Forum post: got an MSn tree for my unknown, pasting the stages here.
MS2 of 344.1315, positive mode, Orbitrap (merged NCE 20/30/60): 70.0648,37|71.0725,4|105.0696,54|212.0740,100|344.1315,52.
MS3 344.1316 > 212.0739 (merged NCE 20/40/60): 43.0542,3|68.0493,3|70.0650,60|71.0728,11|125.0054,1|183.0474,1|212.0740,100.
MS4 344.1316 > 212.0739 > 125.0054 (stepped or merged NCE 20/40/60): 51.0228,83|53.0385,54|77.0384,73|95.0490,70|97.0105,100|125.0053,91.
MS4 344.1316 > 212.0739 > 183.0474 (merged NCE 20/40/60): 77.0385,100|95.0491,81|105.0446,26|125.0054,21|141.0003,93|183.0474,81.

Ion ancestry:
C19H22NO3S+ -(C9H8O)-> C10H14NO2S+ -(C4H9NO)-> C6H5OS+
C19H22NO3S+ -(C9H8O)-> C10H14NO2S+ -(CH3N)-> C9H11O2S+
- Which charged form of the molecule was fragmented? [M+H]+
- What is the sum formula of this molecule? C19H21NO3S
- SMILES: Cc1cccc(CC(=O)N2CCC(S(=O)(=O)c3ccccc3)C2)c1
